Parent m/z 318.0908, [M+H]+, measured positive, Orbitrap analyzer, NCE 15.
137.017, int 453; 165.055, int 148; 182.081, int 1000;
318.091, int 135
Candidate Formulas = C15H15N3O3S (+0.4 ppm), C14H17ClFNO4 (+1.6 ppm), C9H16N7O2PS (+3.6 ppm), C10H10F3N7O2 (-4.0 ppm); 31 CHNOPSFCl formulas within 5 ppm
Formula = C15H15N3O3S
Precursor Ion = C15H16N3O3S+
Fragments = 182.081 C9H12NO3+, 165.055 C9H9O3+, 137.017 C6H5N2S+
Smiles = COc1cccc(OC)c1C(=O)NC(=S)Nc1cccnc1
